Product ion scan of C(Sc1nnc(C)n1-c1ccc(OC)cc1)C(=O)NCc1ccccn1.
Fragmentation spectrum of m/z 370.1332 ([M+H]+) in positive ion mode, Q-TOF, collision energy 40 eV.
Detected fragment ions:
69.0448;24% | 92.0499;8% "C6H6N+" | 107.0607;32% "C6H7N2+"
109.0764;9% "C6H9N2+" | 149.0715;46% "C8H9N2O+" | 165.0249;13% "C6H5N4S+"
190.0982;4% "C10H12N3O+" | 220.0541;4% "C10H10N3OS+" | 222.0703;6% "C10H12N3OS+"
234.0701;25% "C11H12N3OS+" | 262.0652;100% "C12H12N3O2S+" | 264.0620;8%
CCS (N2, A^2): 186.8
